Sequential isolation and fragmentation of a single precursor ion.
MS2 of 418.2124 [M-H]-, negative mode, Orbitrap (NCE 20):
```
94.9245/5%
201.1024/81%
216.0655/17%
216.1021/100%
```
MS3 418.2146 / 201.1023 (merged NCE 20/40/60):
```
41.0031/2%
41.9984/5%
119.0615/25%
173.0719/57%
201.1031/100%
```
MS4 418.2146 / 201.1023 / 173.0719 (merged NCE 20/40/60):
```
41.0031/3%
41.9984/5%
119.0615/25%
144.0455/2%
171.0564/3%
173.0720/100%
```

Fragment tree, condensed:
C25H28N3O3-, minus C13H15NO2 gives C12H13N2O-, minus C2H4 gives C10H9N2O-
1. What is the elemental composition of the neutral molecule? C25H29N3O3
2. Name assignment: 1-(3-CYCLOBUTANEAMIDOPHENYL)-5-OXO-N-[4-(PROPAN-2-YL)PHENYL]PYRROLIDINE-3-CARBOXAMIDE
3. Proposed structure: O=C1CC(C(=O)Nc2ccc(C(C)C)cc2)CN1c1cccc(NC(=O)C2CCC2)c1
